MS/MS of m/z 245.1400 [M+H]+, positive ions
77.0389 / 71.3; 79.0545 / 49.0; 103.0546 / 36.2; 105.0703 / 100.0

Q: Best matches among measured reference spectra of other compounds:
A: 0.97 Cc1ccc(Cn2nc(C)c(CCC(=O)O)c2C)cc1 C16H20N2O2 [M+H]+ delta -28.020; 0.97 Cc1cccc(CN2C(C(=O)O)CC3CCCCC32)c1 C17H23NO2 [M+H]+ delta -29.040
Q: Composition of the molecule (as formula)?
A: C13H16N4O
Q: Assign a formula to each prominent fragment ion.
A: 105.0703 C8H9+; 103.0546 C8H7+; 79.0545 C6H7+; 77.0389 C6H5+
Q: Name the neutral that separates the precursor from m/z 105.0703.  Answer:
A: C5H8N4O
Q: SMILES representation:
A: c1ncnn1CCC(=O)NCc1ccc(C)cc1
Q: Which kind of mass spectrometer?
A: Bruker timsTOF Pro 2
Q: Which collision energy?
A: 60 eV
Q: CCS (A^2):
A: 154.2
